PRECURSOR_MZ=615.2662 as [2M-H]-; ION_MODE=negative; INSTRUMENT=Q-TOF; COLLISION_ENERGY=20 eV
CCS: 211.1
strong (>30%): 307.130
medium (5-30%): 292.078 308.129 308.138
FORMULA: C15H20N2O5
FRAGMENTS: 307.130 C15H19N2O5-
